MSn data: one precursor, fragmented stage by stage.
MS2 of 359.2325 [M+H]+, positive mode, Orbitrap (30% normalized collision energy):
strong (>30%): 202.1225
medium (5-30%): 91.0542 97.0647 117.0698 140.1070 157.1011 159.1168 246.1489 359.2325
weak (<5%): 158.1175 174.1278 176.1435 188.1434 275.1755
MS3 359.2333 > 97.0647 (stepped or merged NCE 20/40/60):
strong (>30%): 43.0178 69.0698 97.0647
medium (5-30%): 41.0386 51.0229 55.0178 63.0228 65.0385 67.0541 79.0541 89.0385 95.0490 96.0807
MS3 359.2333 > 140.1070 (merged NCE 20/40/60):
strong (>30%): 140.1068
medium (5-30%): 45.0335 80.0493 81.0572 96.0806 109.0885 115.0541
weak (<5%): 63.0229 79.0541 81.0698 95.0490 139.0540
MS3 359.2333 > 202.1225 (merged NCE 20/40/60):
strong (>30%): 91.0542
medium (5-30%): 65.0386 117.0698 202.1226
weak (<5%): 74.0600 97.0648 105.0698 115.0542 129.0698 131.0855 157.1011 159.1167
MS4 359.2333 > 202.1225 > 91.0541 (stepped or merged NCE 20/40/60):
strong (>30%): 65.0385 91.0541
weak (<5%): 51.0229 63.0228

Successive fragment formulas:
C21H31N2O3+ -(C15H22N2O2)-> C6H9O+
C21H31N2O3+ -(C13H17NO2)-> C8H14NO+
C21H31N2O3+ -(C8H15NO2)-> C13H16NO+ -(C6H9NO)-> C7H7+
Candidate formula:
C21H30N2O3
Elucidated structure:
O=C(N1CCC(Cc2ccccc2)CC1)N1CCOC2(CCCOC2)C1
